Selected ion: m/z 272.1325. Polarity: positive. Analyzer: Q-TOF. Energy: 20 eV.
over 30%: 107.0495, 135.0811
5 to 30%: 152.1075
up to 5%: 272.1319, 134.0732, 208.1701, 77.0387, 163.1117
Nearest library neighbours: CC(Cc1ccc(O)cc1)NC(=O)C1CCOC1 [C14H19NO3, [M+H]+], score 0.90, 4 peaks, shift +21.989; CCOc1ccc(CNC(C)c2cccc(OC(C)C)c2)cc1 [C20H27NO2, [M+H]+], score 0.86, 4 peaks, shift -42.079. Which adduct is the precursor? [M+H]+. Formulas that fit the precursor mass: C10H22FNO4S (-0.5 ppm), C8H16F3N5O2 (-1.4 ppm), C13H21NO3S (+3.7 ppm), C8H22ClN5OS (+6.9 ppm), C7H22N5O2PS (+7.5 ppm); 16 CHNOPSFCl formulas within 10 ppm. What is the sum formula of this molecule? C13H21NO3S. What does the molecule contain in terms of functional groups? phenol, sulfonamide, benzene ring. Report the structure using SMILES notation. CCCCS(=O)(=O)NCCCc1ccc(O)cc1.
